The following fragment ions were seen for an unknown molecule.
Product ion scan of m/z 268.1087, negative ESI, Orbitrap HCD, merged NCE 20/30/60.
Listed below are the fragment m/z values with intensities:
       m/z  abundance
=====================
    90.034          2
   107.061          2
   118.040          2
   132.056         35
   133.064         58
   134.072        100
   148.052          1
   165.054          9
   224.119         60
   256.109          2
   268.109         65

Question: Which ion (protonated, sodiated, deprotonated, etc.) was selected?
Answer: [M-H]-
Question: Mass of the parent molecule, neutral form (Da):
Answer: 269.1164
Question: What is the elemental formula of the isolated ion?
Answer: C15H14N3O2-
Question: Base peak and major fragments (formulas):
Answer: 224.119 C14H14N3-; 134.072 C7H8N3-; 133.064 C7H7N3-
Question: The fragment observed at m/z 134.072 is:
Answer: C7H8N3-
Question: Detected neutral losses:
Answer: CO2 (carbon dioxide) to 224.119
Question: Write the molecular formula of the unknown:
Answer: C15H15N3O2
Question: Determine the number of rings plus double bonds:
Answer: 10
Question: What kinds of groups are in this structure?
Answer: carboxylic acid; aniline nitrogen; benzene ring; pyrimidine
Question: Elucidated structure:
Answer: c1c(CNc2ncnc3c2CCC3)cccc1C(=O)O
